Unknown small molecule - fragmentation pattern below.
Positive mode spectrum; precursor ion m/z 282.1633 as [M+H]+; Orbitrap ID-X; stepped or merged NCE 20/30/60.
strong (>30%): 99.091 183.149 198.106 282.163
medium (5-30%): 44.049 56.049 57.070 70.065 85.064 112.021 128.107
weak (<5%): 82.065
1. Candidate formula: C14H23N3OS
2. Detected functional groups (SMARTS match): amide; tertiary amine; piperazine; thiazole
3. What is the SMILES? CCCCC(=O)N1CCN(Cc2nc(C)cs2)CC1
